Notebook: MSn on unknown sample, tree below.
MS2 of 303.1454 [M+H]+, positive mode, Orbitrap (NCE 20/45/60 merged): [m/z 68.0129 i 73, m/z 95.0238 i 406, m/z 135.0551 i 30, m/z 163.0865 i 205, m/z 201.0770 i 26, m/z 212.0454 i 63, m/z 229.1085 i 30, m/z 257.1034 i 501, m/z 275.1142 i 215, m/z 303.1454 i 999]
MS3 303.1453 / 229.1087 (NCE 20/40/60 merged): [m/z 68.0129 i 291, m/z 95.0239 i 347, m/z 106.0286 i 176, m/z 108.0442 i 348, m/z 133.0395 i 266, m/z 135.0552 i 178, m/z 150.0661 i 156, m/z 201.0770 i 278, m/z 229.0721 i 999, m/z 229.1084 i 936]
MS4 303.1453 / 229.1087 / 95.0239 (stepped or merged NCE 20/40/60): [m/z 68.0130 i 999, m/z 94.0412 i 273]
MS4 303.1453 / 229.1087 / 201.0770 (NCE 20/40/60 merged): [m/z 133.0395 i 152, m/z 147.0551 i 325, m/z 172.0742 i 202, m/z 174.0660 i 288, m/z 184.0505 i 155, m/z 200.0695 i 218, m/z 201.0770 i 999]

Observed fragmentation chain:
C15H19N4O3+, minus C3H6O2 gives C12H13N4O+, minus C2H4 gives C10H9N4O+
So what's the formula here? C15H18N4O3
Write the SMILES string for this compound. CCOC(=O)c1cnc(Nc2ccc(OCC)cc2)nc1N
